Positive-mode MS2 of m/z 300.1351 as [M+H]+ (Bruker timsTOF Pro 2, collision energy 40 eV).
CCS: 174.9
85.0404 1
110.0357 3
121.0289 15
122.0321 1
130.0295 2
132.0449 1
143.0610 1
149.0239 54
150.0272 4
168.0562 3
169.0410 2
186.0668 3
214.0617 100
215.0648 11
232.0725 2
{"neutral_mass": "299.1270", "candidate_formulas": "C11H20F3N3OS (-0.3 ppm), C13H18FN3O4 (-1.0 ppm), C8H19ClFN7O2 (+1.8 ppm), C16H17N3O3 (+2.8 ppm), C11H17F4N3O2 (+7.1 ppm); 30 CHNOPSFCl formulas within 10 ppm", "formula": "C16H17N3O3", "rdbe": "10", "groups": "carboxylic acid; amide; benzene ring; pyrazole", "smiles": "c1ccc(C(=O)Nc2ccnn2CC2CCC2)cc1C(=O)O"}
